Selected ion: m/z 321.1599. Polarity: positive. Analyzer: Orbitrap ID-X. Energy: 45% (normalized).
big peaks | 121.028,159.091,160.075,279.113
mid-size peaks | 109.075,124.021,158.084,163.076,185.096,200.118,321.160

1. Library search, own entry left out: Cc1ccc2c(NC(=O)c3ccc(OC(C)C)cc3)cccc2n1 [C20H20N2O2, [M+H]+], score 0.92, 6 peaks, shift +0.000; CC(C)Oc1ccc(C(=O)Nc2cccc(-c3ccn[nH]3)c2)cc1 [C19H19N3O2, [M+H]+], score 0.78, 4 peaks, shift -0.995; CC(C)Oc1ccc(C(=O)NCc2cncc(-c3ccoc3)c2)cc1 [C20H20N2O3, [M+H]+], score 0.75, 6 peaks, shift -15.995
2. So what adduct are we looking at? [M+H]+
3. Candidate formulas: C11H22FN6O2P (+0.1 ppm), C20H20N2O2 (+0.5 ppm), C17H24ClF3 (+2.4 ppm), C12H24N4O4S (+2.5 ppm), C17H21FN2O3 (-3.1 ppm); 18 CHNOPSFCl formulas within 5 ppm
4. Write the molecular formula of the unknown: C20H20N2O2
5. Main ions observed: 163.076 C10H11O2+, 160.075 C10H10NO+, 159.091 C10H11N2+, 158.084 C10H10N2+
6. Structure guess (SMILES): Cc1ccc(OC(C)C(=O)Nc2cccc3cccnc23)c(C)c1
